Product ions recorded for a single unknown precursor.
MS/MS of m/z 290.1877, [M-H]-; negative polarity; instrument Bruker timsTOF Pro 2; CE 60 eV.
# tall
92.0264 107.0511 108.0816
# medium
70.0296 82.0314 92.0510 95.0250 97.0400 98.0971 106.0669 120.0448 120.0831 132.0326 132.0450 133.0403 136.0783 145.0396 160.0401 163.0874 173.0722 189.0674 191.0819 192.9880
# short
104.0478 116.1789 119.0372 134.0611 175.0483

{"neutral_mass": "291.1947", "precursor_ion": "C16H24N3O2-", "fragments": "108.0816 C7H10N-; 107.0511 C7H7O-; 70.0296 C3H4NO-", "formula": "C16H25N3O2", "smiles": "CC(C)CN1CCN(C(=O)c2cc[nH]c2C(C)C)CC1=O"}
